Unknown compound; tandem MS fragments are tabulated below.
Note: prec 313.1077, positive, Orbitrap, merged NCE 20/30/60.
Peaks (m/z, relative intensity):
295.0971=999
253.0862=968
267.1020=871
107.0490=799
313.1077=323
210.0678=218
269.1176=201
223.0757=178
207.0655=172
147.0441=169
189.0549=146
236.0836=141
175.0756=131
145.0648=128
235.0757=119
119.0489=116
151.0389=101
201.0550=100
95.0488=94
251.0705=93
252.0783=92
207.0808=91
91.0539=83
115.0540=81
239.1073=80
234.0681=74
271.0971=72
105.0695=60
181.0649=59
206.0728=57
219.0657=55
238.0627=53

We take [M+H]+, so the intact neutral weighs 313.1077 - 1.0073 = 312.1004 Da.
Searched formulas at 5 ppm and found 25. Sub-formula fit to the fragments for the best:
C11H16N6O3S -0.1 ppm, 100%
C9H18FN4O5P +1.7 ppm, 90%
C18H16O5 +2.1 ppm, 100%
C8H14F2N6O5 +3.4 ppm, 97%
C13H17ClN4O3 +4.8 ppm, 98%
Parsimony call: C18H16O5 (+2.1 ppm, RDBE 11) beats C11H16N6O3S, which covers the fragments equally but needs more heteroatom kinds.
My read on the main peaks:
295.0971 C18H15O4+, loss of water (H2O)
269.1176 C17H17O3+, loss of carbon dioxide (CO2)
267.1020 C17H15O3+, loss of formic acid (or H2O + CO) (CH2O2)
253.0862 C16H13O3+, loss of C2H4O2
223.0757 C15H11O2+, loss of C3H6O3
207.0655 C11H11O4+, loss of C7H6O
107.0490 C7H7O+, loss of C11H10O4; hydroxybenzyl
Structural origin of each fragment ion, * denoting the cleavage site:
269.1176 *C=C(c1ccc(OC)cc1O)C(*)Cc1ccc(O)cc1
267.1020 *C=C(c1ccc(OC)cc1O)C(*)Cc1ccc(O)cc1
207.0655 *C1OC(=O)C=C1c1ccc(OC)cc1O
107.0490 *Cc1ccc(O)cc1
Which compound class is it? Phenols / Methoxyphenols
The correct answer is Puerol B, C18H16O5, SMILES COc1ccc(C2=CC(=O)OC2Cc2ccc(O)cc2)c(O)c1.
Stereochemistry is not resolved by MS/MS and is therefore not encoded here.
